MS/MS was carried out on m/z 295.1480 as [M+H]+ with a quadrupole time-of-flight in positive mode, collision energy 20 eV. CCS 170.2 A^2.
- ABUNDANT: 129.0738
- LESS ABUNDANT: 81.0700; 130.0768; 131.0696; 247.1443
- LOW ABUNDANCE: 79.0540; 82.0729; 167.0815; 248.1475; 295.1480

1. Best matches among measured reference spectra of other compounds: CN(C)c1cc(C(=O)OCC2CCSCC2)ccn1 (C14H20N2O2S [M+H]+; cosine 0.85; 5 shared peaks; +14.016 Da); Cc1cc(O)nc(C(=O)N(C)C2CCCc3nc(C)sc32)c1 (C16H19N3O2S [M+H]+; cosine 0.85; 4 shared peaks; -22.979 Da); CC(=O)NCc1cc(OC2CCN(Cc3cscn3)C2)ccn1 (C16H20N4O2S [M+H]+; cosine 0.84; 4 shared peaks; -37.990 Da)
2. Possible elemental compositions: C15H22N2O2S (+1.8 ppm), C8H19FN8OS (+7.0 ppm), C15H19FN2O3 (+9.4 ppm); 25 CHNOPSFCl formulas within 10 ppm
3. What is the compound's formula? C15H22N2O2S
4. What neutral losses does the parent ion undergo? CH4S (methanethiol) to 247.1443
5. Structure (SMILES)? CSC1CCCCC1NC(=O)c1onc2c1CCCC2
6. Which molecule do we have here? rac-N-[(1R,2R)-2-(methylsulfanyl)cyclohexyl]-4,5,6,7-tetrahydro-2,1-benzoxazole-3-carboxamide
